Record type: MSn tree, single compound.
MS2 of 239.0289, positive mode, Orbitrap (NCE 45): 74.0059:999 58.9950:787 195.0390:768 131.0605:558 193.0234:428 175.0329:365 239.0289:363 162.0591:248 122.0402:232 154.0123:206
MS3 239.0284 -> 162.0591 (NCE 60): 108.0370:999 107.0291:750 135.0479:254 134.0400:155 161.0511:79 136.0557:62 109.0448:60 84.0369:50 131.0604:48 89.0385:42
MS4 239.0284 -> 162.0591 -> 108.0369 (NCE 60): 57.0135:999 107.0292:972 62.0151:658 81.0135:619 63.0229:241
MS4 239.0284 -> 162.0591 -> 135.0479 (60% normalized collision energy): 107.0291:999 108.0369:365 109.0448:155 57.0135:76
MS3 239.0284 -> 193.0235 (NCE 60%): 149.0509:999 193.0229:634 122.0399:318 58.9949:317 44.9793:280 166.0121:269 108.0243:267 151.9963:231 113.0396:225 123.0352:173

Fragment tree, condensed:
C10H8FN2O2S+ -(CH2O2)-> C9H6FN2S+
ADDUCT	[M+H]+
FORMULA	C10H7FN2O2S
SMILES	O=C(O)c1ccc(Nc2nccs2)cc1F
